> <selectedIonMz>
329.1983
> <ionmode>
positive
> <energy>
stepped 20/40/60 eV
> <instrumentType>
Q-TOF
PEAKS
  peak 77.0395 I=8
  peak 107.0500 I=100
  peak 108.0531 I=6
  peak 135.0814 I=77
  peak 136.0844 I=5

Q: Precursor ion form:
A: [M+H]+
Q: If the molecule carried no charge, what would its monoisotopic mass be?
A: 328.1899
Q: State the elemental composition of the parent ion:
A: C18H25N4O2+
Q: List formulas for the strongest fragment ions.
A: 135.0814 C9H11O+, 107.0500 C7H7O+, 77.0395 C6H5+
Q: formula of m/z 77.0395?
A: C6H5+
Q: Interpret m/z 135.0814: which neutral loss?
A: C9H14N4O
Q: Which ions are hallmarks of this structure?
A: 107.0500 = hydroxybenzyl; 77.0395 = phenyl
Q: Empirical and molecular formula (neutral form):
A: C18H24N4O2
Q: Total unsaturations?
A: 9
Q: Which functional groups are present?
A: amide; tertiary amine; benzene ring; piperazine; pyrazole
Q: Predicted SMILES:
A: CCOc1ccc(CN2CCN(C(=O)c3cn[nH]c3C)CC2)cc1
Q: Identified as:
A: 1-[(4-ethoxyphenyl)methyl]-4-(5-methyl-1H-pyrazole-4-carbonyl)piperazine
